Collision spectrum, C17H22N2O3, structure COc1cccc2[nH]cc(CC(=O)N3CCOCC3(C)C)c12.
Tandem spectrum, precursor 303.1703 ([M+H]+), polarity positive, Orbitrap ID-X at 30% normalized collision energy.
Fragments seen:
INTENSE at m/z 160.0756 [C10H10NO+] 116.1069 [C6H14NO+].
MODERATE at m/z 231.1129 [C13H15N2O2+] 44.0495 [C2H6N+].
FAINT at m/z 303.1703 [C17H23N2O3+] 214.1228.
